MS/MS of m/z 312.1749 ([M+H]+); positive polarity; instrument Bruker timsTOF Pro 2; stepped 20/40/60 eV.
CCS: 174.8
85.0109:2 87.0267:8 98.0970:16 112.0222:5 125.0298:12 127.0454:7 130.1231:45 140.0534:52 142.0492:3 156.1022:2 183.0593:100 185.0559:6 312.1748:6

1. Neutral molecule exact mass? 311.1667
2. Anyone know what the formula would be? C15H25N3O2S
3. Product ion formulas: 183.0593 C8H11N2OS+; 140.0534 C7H10NS+; 130.1231 C7H16NO+
4. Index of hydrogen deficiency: 5
5. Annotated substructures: methoxy, urea, piperidine, thiazole
6. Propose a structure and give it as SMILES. CCc1cnc(CCNC(=O)N2CCC(C)C(OC)C2)s1
7. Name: N-[2-(5-ethyl-1,3-thiazol-2-yl)ethyl]-3-methoxy-4-methylpiperidine-1-carboxamide
